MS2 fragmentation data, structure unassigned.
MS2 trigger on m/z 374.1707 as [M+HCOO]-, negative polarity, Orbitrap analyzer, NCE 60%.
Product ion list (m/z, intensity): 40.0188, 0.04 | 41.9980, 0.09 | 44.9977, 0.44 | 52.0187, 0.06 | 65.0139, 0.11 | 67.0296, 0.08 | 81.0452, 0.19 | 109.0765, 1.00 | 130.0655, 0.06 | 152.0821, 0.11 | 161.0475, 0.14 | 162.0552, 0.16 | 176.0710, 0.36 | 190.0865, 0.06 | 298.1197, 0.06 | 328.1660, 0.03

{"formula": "C18H23N3O3", "smiles": "COc1cc2c(cc1OC)C(NC(=O)c1cc(C(C)C)[nH]n1)CC2"}
